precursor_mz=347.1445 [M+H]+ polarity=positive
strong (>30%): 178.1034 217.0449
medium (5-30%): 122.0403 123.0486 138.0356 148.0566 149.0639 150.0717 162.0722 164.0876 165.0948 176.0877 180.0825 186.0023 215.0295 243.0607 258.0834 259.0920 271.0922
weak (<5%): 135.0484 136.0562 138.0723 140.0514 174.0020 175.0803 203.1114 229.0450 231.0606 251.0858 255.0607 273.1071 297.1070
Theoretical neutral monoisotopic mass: 346.1363. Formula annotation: C15H23FN2O4S. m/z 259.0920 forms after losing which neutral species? C4H8O2. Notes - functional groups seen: methoxy, aniline nitrogen, sulfonamide, benzene ring, morpholine, aryl fluoride. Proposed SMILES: CNS(=O)(=O)c1ccc(N2CC(COC)OC(C)(C)C2)c(F)c1. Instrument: Bruker timsTOF Pro 2. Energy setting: 40 eV. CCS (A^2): 184.9.
